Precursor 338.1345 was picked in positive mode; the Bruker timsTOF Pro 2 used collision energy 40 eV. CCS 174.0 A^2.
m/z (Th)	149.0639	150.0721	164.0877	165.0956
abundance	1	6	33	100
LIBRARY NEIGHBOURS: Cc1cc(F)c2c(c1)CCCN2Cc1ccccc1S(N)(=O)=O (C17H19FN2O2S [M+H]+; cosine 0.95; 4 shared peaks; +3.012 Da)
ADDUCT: [M+H]+
FORMULA: C16H20FN3O2S
FRAGMENTS: 164.0877 C10H11FN+, 150.0721 C9H9FN+
GROUPS: aniline nitrogen, sulfonamide, benzene ring, imidazole, aryl fluoride
SMILES: Cc1ccc(F)c2c1N(S(=O)(=O)c1cn(C(C)C)cn1)CCC2
